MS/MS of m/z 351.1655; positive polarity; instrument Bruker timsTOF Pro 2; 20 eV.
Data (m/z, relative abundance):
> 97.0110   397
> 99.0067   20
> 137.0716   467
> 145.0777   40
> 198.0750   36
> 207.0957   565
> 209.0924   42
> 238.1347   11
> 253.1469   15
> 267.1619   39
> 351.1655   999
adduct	[M+H]+
formula	C17H23FN4OS
fragments	267.1619 C13H20FN4O+, 198.0750 C10H13FNS+, 145.0777 C6H10FN2O+, 137.0716 C7H9N2O+, 97.0110 C5H5S+
smiles	Cc1nn(C)c(C)c1C(=O)NCC1CC(F)CN1Cc1cccs1
